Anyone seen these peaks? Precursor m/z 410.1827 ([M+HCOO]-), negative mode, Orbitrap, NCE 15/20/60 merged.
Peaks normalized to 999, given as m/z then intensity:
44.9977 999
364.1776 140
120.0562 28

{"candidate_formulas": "C12H27N7O4S (-0.1 ppm), C16H28FNO7 (-1.3 ppm), C20H23N5O2 (-1.9 ppm), C12H25ClFN9O (-2.6 ppm), C14H29Cl2N7 (-4.5 ppm); 22 CHNOPSFCl formulas within 5 ppm", "formula": "C20H23N5O2", "smiles": "C1CN(C(=O)c2ccc(C(=O)NC3CC3)cc2)CCCN1c1cccnn1", "name": "N-cyclopropyl-4-[4-(pyridazin-3-yl)-1,4-diazepane-1-carbonyl]benzamide"}
